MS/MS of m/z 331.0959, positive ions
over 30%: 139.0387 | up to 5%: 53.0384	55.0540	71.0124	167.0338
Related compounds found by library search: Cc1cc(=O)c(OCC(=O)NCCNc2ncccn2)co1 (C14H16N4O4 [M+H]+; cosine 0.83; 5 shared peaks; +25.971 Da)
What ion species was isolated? [M+H]+
exact_mass_neutral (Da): 330.0886
Proposed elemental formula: C13H18N2O6S
Product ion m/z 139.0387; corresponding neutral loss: C6H12N2O3S
Functional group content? amide; sulfonamide; piperazine
Identify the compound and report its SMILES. Cc1cc(=O)c(OCC(=O)N2CCN(S(C)(=O)=O)CC2)co1
Compound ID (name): 2-methyl-5-{2-[4-(methylsulfonyl)piperazin-1-yl]-2-oxoethoxy}-4H-pyran-4-one
Instrument: Orbitrap ID-X
CE: 60% (normalized)
